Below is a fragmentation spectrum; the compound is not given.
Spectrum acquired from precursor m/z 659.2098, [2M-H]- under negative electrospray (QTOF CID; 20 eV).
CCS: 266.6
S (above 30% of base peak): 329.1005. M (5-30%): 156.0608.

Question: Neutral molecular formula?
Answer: C12H16F2N6OS
Question: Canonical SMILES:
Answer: CC(C)Cc1nnc(NC(=O)Nc2cnn(CC(F)F)c2)s1
